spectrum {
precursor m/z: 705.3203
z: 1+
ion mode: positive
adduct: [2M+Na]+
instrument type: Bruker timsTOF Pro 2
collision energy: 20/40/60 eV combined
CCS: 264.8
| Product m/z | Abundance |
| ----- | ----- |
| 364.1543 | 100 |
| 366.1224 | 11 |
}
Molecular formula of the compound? C18H20FN5O
